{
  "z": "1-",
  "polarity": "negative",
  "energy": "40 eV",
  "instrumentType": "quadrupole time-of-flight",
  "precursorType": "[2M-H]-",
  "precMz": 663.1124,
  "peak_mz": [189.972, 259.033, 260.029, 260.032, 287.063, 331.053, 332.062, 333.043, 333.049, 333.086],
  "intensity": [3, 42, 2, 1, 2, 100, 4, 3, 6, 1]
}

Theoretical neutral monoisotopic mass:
332.0598
What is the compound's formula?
C13H17ClN2O4S
Assign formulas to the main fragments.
189.972 C6H5ClNO2S-
2D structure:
O=C(O)CCN1CCN(S(=O)(=O)c2ccc(Cl)cc2)CC1
